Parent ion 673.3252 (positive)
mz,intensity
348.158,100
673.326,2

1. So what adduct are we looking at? [2M+Na]+
2. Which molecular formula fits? C20H23NO3
3. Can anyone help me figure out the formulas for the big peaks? 348.158 C20H23NNaO3+
4. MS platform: Bruker timsTOF Pro 2
5. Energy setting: 20 eV
6. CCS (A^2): 254.6
